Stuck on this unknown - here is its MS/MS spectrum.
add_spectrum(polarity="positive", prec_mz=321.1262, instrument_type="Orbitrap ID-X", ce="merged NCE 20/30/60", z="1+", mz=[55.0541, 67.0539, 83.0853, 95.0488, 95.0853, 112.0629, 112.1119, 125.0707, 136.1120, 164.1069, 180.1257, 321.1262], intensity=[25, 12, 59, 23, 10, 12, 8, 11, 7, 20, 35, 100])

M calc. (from [M+H]+): 321.1262 - 1.0073 = 320.1189 Da
There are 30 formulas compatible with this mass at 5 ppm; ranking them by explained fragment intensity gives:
C11H21ClN6OS +1.0 ppm, 100%
C10H21N6O2PS +1.5 ppm, 100%
C16H20N2O3S -1.7 ppm, 100%
C13H18F2N2O5 +1.7 ppm, 100%
C14H14F2N6O -2.5 ppm, 100%
The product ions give C16H20N2O3S and C13H18F2N2O5 the same support; formula: C16H20N2O3S (-1.7 ppm, RDBE 8).
Consistent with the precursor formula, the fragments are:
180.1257 C10H16N2O+, loss of C6H5O2S
164.1069 C10H14NO+, loss of C6H7NO2S
136.1120 C9H14N+, loss of C7H7NO3S
125.0707 C6H9N2O+, loss of C10H12O2S
112.0629 C5H8N2O+, loss of C11H13O2S
83.0853 C6H11+, loss of C10H10N2O3S
67.0539 C5H7+, loss of C11H14N2O3S
55.0541 C4H7+, loss of C12H14N2O3S
Substructure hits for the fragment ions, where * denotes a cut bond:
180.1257 *Nc1onc(C2CCCCC2)c1C
164.1069 *c1onc(C2CCCCC2)c1C
83.0853 *C1CCCCC1
67.0539 *CCCCC*
Result: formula C16H20N2O3S, SMILES C1CCCC(c2noc(NS(=O)(=O)c3ccccc3)c2C)C1
